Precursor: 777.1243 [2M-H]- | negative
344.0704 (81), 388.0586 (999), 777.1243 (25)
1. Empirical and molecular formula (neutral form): C15H14F3N3O4S
2. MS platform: Bruker timsTOF Pro 2
3. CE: 20 eV
4. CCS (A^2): 242.1
